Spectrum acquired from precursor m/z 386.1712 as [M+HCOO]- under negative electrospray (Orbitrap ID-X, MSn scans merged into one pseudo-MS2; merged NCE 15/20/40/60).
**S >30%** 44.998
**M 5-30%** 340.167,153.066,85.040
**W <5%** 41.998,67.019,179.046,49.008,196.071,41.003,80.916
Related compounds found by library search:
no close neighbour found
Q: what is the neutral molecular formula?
C19H23N3O3
Ion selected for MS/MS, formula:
C20H24N3O5-
Connectivity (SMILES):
O=C(NCCNC(=O)N1CCCC1Cc1ccccc1)c1ccco1
